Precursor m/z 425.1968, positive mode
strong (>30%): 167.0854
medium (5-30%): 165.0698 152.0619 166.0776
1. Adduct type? [M+H]+
2. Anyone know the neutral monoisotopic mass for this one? 424.1899
3. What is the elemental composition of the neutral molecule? C26H24N4O2
4. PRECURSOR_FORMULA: C26H25N4O2+
5. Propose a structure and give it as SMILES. O=C(c1n[nH]c(=O)c2ccccc12)N1CCN(C(c2ccccc2)c2ccccc2)CC1
6. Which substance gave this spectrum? 4-{[4-(diphenylmethyl)piperazin-1-yl]carbonyl}phthalazin-1(2H)-one
7. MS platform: Orbitrap ID-X
8. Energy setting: 60% (normalized)
